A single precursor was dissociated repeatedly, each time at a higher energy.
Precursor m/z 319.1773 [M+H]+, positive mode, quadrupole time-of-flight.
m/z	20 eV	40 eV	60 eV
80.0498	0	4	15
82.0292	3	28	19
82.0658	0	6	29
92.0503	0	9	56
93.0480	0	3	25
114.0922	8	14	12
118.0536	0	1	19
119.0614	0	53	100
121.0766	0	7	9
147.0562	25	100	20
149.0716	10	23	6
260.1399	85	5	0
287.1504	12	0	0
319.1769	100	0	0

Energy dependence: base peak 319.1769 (C16H23N4O3+) at low CE -> 119.0614 (C7H7N2+) at high CE.
Fragments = 287.1504 C15H19N4O2+, 260.1399 C14H18N3O2+, 149.0716 C8H9N2O+, 147.0562 C8H7N2O+, 119.0614 C7H7N2+, 118.0536 C7H6N2+, 114.0922 C6H12NO+, 92.0503 C6H6N+
Formula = C16H22N4O3
Smiles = C1CN(C(=O)c2cnc(C3CC3)nc2)C(COC)(C(=O)NC)C1
Name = 1-(2-cyclopropylpyrimidine-5-carbonyl)-2-(methoxymethyl)-N-methylpyrrolidine-2-carboxamide
